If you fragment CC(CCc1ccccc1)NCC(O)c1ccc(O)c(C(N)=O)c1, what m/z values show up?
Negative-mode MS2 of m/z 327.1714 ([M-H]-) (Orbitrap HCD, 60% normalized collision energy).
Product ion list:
41.9980   1000 [CNO-]; 106.0418   147 [C7H6O-]; 131.0370   505 [C8H5NO-]; 133.0525   137 [C8H7NO-]; 149.0474   471 [C8H7NO2-]; 157.0398   720 [C9H5N2O-]; 175.0504   705 [C9H7N2O2-]; 176.0582   323 [C9H8N2O2-]
